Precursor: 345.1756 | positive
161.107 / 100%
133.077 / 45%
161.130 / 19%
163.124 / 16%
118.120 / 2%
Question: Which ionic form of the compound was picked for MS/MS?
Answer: [M+H]+
Question: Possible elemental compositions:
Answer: C15H25FN4O2S (+0.3 ppm), C16H29N2O2PS (-1.2 ppm), C18H24N4OS (+3.6 ppm), C12H27Cl2FN6 (+7.2 ppm), C13H24F4N4S (+7.4 ppm); 49 CHNOPSFCl formulas within 10 ppm
Question: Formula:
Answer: C18H24N4OS
Question: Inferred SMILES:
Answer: Cc1csc(C2COCCN2Cc2ccc(N3CCCC3)nc2)n1
Question: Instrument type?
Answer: Bruker timsTOF Pro 2
Question: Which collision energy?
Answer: 40 eV
Question: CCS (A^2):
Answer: 272.3
